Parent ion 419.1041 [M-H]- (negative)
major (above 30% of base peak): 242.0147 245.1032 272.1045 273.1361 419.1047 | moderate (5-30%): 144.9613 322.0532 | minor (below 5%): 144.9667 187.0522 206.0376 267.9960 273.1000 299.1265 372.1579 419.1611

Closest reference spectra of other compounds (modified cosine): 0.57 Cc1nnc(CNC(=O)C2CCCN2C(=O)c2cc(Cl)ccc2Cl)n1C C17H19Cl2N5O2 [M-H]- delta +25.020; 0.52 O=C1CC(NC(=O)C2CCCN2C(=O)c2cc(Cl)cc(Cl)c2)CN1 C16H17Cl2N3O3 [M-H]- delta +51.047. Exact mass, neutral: 420.1120. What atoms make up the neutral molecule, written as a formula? C20H22Cl2N4O2. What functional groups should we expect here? amide, benzene ring, pyrrolidine, imidazole, aryl chloride. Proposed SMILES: O=C(NCc1cnc2n1CCCC2)C1CCCN1C(=O)c1cc(Cl)cc(Cl)c1. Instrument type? Bruker timsTOF Pro 2. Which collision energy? 20 eV. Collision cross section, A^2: 200.8.
